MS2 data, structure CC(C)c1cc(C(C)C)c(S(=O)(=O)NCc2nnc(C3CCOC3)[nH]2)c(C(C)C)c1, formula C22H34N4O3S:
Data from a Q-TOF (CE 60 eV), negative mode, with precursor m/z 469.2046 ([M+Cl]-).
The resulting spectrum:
78.974 = 8
282.154 = 100
282.166 = 19
CCS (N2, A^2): 207.5
